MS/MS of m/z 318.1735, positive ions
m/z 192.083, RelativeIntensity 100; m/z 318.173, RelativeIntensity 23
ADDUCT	[M+H]+
FORMULA	C16H20FN5O
FRAGMENTS	192.083 C11H11FNO+
SMILES	Cc1nnc(CNC(=O)c2ccc(N3CCCC3)c(F)c2)n1C
NAME	N-[(4,5-dimethyl-4H-1,2,4-triazol-3-yl)methyl]-3-fluoro-4-(pyrrolidin-1-yl)benzamide
INSTRUMENT	Bruker timsTOF Pro 2
COLLISION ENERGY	20 eV
CCS	181.8
